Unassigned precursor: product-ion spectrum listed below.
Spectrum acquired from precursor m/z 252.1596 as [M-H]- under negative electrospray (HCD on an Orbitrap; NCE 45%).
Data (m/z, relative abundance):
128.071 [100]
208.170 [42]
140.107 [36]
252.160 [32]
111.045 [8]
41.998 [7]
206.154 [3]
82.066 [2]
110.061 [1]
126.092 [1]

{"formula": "C14H23NO3", "smiles": "O=C(O)C1CCC(NC(=O)C2CCCCCC2)C1"}
